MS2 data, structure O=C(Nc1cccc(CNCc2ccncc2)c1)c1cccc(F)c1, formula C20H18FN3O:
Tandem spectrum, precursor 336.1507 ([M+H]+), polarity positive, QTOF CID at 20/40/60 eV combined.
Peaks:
77.039 [8] "C6H5+";
80.050 [30] "C5H6N+";
95.029 [18] "C6H4F+";
104.050 [5] "C7H6N+";
106.065 [4] "C7H8N+";
108.068 [5] "C6H8N2+";
109.076 [4] "C6H9N2+";
123.024 [40] "C7H4FO+";
132.045 [82] "C8H6NO+";
165.070 [8];
183.061 [7];
185.071 [5];
210.071 [12] "C14H9FN+";
227.074 [7] "C14H10FNO+";
228.082 [74] "C14H11FNO+";
336.151 [100] "C20H19FN3O+"
CCS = 177.4
